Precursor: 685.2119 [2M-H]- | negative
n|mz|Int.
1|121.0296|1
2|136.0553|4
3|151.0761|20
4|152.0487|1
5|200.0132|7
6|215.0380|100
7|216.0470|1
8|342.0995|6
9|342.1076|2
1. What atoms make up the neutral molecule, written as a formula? C15H21NO6S
2. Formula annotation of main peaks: 215.0380 C9H11O4S-; 151.0761 C9H11O2-
3. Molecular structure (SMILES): COc1cc(C)c(S(=O)(=O)N2CCCCC2C(=O)O)cc1OC
4. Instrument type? Bruker timsTOF Pro 2
5. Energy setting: 60 eV
6. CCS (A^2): 244.5
